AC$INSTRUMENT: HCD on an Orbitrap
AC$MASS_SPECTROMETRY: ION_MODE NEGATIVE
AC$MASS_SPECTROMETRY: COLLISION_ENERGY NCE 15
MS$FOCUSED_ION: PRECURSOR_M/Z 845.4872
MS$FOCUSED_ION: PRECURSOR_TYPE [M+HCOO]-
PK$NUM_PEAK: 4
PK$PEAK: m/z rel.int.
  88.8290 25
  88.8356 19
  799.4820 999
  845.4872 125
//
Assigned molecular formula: C42H72O14. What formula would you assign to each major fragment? 799.4820 C42H71O14-. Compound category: Steroidal glycosides. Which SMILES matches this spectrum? CC(CCC(O)C(C)(C)O)C1CCC2(C)C3CC=C4C(CCC(OC5OC(COC6OC(CO)C(O)C(O)C6O)C(O)C(O)C5O)C4(C)C)C3(C)C(O)CC12C. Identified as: Mogroside II-A2.
